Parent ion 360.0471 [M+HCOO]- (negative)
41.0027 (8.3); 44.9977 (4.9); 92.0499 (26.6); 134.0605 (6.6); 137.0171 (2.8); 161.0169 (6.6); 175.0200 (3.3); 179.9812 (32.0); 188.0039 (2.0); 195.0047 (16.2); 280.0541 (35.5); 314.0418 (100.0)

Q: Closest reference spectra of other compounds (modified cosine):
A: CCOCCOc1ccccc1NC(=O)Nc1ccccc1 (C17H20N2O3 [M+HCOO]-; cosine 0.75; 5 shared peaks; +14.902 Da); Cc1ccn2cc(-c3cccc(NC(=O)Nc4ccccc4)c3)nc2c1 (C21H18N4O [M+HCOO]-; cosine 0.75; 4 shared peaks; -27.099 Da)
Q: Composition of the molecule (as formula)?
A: C15H13N3OS2
Q: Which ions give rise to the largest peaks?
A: 314.0418 C15H12N3OS2-, 195.0047 C8H7N2S2-, 134.0605 C8H8NO-, 92.0499 C6H6N-, 41.0027 C2HO-
Q: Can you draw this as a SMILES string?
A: O=C(CSCc1ccc2nsnc2c1)Nc1ccccc1
Q: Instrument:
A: Orbitrap ID-X
Q: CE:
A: NCE 15/20/60 merged
